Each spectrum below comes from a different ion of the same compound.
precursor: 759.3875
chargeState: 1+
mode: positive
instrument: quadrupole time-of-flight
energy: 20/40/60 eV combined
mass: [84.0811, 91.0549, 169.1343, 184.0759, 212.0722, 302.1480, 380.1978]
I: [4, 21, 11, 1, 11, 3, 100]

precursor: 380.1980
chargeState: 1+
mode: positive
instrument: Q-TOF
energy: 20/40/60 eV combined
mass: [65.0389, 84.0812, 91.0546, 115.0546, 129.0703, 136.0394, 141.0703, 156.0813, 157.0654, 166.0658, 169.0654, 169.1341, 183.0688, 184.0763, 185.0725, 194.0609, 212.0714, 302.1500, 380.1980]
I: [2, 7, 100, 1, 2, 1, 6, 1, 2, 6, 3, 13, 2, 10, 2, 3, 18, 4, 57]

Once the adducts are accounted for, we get 379.1901 from 759.3875 as [2M+H]+; 379.1907 from 380.1980 as [M+H]+.
Formula: C22H25N3O3
Fragments: from the [2M+H]+ precursor, 380.1978 C22H26N3O3+; 212.0722 C13H10NO2+; 169.1343 C9H17N2O+; 91.0549 C7H7+; 84.0811 C5H10N+
Smiles: O=C(c1ccnc(OCc2ccccc2)c1)N1CCCC(N2CCCC2=O)C1
